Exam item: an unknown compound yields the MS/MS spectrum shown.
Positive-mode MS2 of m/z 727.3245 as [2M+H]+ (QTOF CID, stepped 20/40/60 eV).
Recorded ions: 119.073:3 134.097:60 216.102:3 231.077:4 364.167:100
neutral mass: 363.1583
precursor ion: C42H43N6O6+
fragments: 364.167 C21H22N3O3+, 231.077 C12H11N2O3+, 134.097 C9H12N+
formula: C21H21N3O3
rdbe: 13
groups: amide, lactam, benzene ring
smiles: O=C1CC(C(=O)N2CC(=O)Nc3ccccc32)CN1c1ccccc1CC
name: 4-[1-(2-ethylphenyl)-5-oxopyrrolidine-3-carbonyl]-1,2,3,4-tetrahydroquinoxalin-2-one
